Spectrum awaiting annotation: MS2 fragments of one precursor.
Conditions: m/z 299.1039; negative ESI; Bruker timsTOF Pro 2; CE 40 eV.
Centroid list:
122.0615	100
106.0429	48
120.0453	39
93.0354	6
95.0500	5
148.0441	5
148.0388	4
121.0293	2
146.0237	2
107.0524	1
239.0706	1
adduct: [M-H]-
formula: C16H16N2O4
smiles: O=C(NCc1cccc(O)c1)NCc1ccc2c(c1)OCO2
name: 3-[(1,3-dioxaindan-5-yl)methyl]-1-[(3-hydroxyphenyl)methyl]urea
